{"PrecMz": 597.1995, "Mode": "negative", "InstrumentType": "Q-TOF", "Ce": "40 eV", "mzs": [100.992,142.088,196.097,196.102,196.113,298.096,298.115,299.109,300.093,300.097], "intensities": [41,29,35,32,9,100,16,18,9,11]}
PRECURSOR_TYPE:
[2M-H]-
Which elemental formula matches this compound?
C13H18ClN3O3
What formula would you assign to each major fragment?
298.096 C13H17ClN3O3-, 142.088 C7H12NO2-, 100.992 C3H2ClN2-
Deduced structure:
CC1CCC(C(=O)O)CN1C(=O)CCn1cc(Cl)cn1
